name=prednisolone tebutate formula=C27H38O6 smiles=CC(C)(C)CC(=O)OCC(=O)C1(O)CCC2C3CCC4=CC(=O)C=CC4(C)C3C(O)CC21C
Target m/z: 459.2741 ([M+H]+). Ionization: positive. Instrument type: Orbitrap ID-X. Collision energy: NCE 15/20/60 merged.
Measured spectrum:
57.070	100	C4H9+
71.085	20	C5H11+
99.080	57	C6H11O+
121.065	12	C8H9O+
147.080	29	C10H11O+
171.081	11	C12H11O+
265.158	12	C19H21O+
279.174	15	C20H23O+
289.158	22	C21H21O+
307.169	41	C21H23O2+
325.180	31	C21H25O3+
441.263	23	C27H37O5+
